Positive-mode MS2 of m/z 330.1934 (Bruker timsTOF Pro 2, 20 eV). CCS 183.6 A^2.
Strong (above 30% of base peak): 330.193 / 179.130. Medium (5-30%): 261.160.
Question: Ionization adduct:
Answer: [M+H]+
Question: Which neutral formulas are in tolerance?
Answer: C17H23N5O2 (+2.9 ppm), C11H25F2N5O4 (-4.1 ppm), C9H27N7O4S (+4.9 ppm); 25 CHNOPSFCl formulas within 10 ppm
Question: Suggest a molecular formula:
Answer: C17H23N5O2
Question: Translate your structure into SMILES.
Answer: COc1ccc(NC(=O)CN2CCCC(Cn3cncn3)C2)cc1
